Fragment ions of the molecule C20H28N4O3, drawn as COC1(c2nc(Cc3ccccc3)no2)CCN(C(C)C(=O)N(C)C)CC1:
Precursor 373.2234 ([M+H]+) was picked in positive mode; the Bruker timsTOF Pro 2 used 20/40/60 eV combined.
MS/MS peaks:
300.172 (100), 373.225 (54), 91.054 (29), 140.107 (9), 213.103 (4), 268.145 (4), 341.198 (3)
